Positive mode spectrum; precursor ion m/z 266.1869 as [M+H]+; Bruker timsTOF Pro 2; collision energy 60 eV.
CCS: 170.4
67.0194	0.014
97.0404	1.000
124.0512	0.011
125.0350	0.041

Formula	C14H23N3O2
Smiles	CC(C)Cn1[nH]c(CC(=O)NC2CCCC2)cc1=O
Name	N-cyclopentyl-2-[1-(2-methylpropyl)-5-oxo-2,5-dihydro-1H-pyrazol-3-yl]acetamide
